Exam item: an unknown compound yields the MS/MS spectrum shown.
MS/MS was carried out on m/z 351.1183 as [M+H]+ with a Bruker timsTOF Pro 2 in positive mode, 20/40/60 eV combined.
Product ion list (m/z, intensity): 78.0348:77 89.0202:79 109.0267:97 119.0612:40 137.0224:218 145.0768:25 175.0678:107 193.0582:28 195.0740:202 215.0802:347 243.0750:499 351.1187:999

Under [M+H]+, neutral M equals 351.1183 - 1.0073 = 350.1110 Da.
Formula: C15H13F3N6O, +2.1 ppm, RDBE 11 (one of 103 candidates at 10 ppm).
Key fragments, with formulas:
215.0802 C10H10F3N2+, loss of C5H4N4O
109.0267 C4H4F3+, loss of C11H10N6O
89.0202 C4H3F2+, loss of C11H11FN6O
Substructure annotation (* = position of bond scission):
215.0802 *C1(C(F)(F)F)CCN(c2ccccn2)C1
With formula C15H13F3N6O, the structure that explains the spectrum is FC(F)(F)C1(c2nc(-c3ncc[nH]3)no2)CCN(c2ccccn2)C1.
